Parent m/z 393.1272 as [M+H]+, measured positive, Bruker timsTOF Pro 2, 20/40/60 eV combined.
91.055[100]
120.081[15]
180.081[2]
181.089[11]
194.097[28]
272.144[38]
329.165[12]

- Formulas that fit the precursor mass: C22H20N2O3S (+1.2 ppm), C13H24Cl2F2N4O3 (+1.5 ppm), C21H22ClFO4 (+2.2 ppm), C14H17ClN10O2 (-6.4 ppm); 165 CHNOPSFCl formulas within 10 ppm
- Which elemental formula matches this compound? C22H20N2O3S
- Which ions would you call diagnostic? 91.055 = benzyl/tropylium
- Any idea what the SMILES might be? c1cccc2c1-c1ccc(NC(=O)CNS(=O)(=O)Cc3ccccc3)cc1C2
